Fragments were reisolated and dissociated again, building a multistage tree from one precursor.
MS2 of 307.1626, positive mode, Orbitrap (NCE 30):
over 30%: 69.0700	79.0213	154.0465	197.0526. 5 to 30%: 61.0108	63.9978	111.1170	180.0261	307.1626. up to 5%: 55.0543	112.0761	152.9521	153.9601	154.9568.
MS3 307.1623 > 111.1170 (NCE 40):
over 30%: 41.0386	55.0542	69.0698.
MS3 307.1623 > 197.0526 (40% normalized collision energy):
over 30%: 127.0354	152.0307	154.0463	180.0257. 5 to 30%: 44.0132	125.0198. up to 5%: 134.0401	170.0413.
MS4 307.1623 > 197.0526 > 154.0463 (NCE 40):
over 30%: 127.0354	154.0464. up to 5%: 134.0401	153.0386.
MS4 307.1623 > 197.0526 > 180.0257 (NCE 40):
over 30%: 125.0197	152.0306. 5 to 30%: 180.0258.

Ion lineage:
C17H21F2N2O+ -(C9H6F2N2O)-> C8H15+
C17H21F2N2O+ -(C8H14)-> C9H7F2N2O+ -(CHNO)-> C8H6F2N+
C17H21F2N2O+ -(C8H14)-> C9H7F2N2O+ -(H3N)-> C9H4F2NO+
1. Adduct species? [M+H]+
2. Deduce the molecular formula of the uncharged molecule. C17H20F2N2O
3. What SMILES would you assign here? CC1(C)CCC(NC(=O)c2cc3c(F)cc(F)cc3[nH]2)CC1
